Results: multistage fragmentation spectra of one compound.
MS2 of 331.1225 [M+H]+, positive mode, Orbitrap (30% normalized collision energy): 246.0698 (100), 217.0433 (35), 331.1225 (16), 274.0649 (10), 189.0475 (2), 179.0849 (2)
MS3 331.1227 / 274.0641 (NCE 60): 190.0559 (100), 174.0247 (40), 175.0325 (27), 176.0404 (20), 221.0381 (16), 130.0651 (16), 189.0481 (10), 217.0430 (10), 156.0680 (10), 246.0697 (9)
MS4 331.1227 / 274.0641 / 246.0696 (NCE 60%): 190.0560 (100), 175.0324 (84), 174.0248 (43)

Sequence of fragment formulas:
C16H19N4O2S+, minus C3H7N gives C13H12N3O2S+, minus CO gives C12H12N3OS+
Give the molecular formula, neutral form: C16H18N4O2S
Annotation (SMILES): C=CCNC(=O)CNC(=O)c1cccc(-n2ccnc2SC)c1
